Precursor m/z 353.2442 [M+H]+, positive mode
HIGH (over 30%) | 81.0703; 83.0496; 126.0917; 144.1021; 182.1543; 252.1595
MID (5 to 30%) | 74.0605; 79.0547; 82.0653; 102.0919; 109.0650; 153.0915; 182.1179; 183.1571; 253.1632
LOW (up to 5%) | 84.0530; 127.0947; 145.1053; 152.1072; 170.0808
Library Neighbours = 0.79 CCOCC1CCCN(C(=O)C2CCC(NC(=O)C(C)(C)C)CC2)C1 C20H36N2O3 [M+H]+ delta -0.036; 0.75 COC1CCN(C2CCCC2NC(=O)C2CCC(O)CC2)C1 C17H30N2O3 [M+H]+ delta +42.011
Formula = C19H32N2O4
Smiles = CC(C)(C)C(=O)NC1CCC(C(=O)N2CCOC3(CCOC3)C2)CC1
Instrument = Bruker timsTOF Pro 2
Collision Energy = 40 eV
Ccs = 196.5
